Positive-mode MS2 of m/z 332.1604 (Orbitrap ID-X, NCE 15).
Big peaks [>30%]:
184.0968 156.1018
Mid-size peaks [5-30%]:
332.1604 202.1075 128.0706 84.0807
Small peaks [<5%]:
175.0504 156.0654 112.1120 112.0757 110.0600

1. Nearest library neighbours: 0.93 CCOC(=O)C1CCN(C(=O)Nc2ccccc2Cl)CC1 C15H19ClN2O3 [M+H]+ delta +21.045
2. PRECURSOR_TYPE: [M+H]+
3. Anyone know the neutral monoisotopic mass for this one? 331.1532
4. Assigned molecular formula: C17H21N3O4
5. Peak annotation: 156.1018 C8H14NO2+; 128.0706 C6H10NO2+; 84.0807 C5H10N+
6. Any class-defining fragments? 84.0807 = tetrahydropyridinium (piperidine type)
7. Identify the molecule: ethyl 1-[3-(4-methoxyphenyl)-1,2,4-oxadiazol-5-yl]piperidine-4-carboxylate
8. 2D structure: CCOC(=O)C1CCN(c2nc(-c3ccc(OC)cc3)no2)CC1
